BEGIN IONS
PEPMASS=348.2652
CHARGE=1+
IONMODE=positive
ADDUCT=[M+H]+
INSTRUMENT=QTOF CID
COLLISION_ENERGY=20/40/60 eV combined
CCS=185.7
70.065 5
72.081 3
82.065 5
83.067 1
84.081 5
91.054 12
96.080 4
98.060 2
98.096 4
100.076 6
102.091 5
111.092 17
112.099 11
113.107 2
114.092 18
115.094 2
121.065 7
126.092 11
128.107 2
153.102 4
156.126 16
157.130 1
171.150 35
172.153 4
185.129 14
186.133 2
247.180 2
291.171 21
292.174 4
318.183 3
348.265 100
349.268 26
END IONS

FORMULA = C20H33N3O2
SMILES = CCC(CNC(=O)CN1CCN(CC(C)O)C(C)C1)c1ccccc1
NAME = 2-[4-(2-hydroxypropyl)-3-methylpiperazin-1-yl]-N-(2-phenylbutyl)acetamide
